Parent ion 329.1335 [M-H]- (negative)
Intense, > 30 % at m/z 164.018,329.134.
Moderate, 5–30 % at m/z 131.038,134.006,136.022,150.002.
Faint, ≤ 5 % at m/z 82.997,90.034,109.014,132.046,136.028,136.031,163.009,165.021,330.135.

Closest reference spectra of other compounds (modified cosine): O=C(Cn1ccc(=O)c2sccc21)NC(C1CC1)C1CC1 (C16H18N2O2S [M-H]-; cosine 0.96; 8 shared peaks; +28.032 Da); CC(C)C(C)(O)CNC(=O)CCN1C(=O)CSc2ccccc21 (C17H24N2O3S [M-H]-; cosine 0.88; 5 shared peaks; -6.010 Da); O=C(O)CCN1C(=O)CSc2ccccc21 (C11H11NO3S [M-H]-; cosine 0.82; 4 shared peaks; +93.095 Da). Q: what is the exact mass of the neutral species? 330.1402. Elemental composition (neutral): C18H22N2O2S. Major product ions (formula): 164.018 C8H6NOS-; 150.002 C7H4NOS-; 134.006 C7H4NS-. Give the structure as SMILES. CC(NC(=O)Cn1ccc(=O)c2sccc21)C1CC2CCC1C2. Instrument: Bruker timsTOF Pro 2. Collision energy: stepped 20/40/60 eV. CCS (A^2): 180.1.
